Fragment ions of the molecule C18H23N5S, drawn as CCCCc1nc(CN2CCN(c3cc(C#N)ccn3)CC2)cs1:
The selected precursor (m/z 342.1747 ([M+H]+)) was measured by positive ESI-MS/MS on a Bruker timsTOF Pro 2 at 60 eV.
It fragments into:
[70.995]=100
[125.030]=26
[84.081]=21
[154.069]=17
[146.071]=14
[112.022]=11
[103.029]=9
CCS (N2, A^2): 192.6
